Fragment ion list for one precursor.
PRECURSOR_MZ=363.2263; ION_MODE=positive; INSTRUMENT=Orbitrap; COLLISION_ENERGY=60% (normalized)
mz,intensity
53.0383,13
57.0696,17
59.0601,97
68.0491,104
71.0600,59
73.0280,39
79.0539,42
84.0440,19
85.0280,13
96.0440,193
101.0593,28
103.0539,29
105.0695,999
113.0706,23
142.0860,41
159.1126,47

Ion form [M+H]+; neutral M computed as 363.2263 - 1.0073 = 362.2190.
At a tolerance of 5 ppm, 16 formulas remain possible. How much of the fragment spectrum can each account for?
C13H27FN8O3 0.0 ppm, 98%
C14H31N6O3P -1.4 ppm, 98%
C16H26N8O2 +3.2 ppm, 100%
C20H30N2O4 -4.2 ppm, 100%
Product-ion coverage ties C20H30N2O4 with C16H26N8O2; formula assigned as C20H30N2O4 (-4.2 ppm, RDBE 7).
Main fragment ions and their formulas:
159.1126 C7H15N2O2+, loss of C13H16O2
142.0860 C7H12NO2+, loss of C13H19NO2
105.0695 C8H9+, loss of C12H22N2O4
96.0440 C5H6NO+, loss of C15H25NO3
79.0539 C6H7+, loss of C14H24N2O4
73.0280 C3H5O2+, loss of C17H26N2O2
68.0491 C4H6N+, loss of C16H25NO4
Candidate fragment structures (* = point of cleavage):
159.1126 *NC1CN(*)CC1C(=O)OCC
105.0695 *C(C)c1ccccc1
79.0539 *c1ccccc1
73.0280 *C(=O)OCC
Solution: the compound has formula C20H30N2O4 and SMILES CCOC(=O)C1CN(C(=O)OC(C)(C)C)CC1NC(C)c1ccccc1.
A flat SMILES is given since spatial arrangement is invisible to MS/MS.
